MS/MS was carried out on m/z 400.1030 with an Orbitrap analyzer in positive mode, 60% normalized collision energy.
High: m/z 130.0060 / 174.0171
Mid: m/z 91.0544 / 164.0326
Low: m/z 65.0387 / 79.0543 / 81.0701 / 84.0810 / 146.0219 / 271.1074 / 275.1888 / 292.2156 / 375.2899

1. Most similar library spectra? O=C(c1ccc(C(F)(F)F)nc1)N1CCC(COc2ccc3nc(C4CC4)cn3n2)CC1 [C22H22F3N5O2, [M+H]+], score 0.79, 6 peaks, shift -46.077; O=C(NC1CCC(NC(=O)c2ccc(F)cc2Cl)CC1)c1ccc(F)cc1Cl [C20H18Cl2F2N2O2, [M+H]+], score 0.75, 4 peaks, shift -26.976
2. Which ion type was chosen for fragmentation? [M+H]+
3. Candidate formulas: C18H17ClF3N3O2 (-1.0 ppm), C14H23Cl2N3O6 (-1.7 ppm), C12H15FN9O4P (-2.9 ppm), C19H12F3N5O2 (+3.5 ppm), C12H21F4NO7S (-4.4 ppm); 88 CHNOPSFCl formulas within 5 ppm
4. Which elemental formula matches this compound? C18H17ClF3N3O2
5. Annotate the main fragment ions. 146.0219 C6H3F3N+; 130.0060 C5H5ClNO+; 81.0701 C6H9+
6. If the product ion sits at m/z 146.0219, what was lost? C12H15ClN2O2
7. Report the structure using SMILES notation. c1(OCC2CCN(C(=O)c3ccc(C(F)(F)F)nc3)CC2)ccncc1Cl
8. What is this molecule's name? 5-(4-{[(3-chloropyridin-4-yl)oxy]methyl}piperidine-1-carbonyl)-2-(trifluoromethyl)pyridine
